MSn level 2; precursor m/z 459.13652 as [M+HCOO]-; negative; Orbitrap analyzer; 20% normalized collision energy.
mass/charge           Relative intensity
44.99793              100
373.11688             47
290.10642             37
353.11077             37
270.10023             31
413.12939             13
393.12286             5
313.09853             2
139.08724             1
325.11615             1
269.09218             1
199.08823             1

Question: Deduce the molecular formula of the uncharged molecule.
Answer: C17H20F6N2O3
Question: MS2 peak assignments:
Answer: 413.12939 C17H19F6N2O3-; 393.12286 C17H18F5N2O3-; 373.11688 C17H17F4N2O3-; 353.11077 C17H16F3N2O3-
Question: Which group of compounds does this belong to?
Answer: Benzenoids > Benzene and substituted derivatives > Benzoic acids and derivatives
Question: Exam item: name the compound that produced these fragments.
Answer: flecainide
Question: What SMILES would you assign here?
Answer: FC(F)(F)COc1ccc(OCC(F)(F)F)cc1C(=O)NCC1CCCCN1
